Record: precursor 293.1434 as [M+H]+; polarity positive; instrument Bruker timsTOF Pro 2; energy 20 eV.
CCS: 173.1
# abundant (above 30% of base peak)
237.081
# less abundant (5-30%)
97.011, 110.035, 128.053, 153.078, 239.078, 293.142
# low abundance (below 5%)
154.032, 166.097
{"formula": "C14H20N4OS", "smiles": "CN(Cc1cccs1)C(=O)Nc1cnn(C(C)(C)C)c1"}
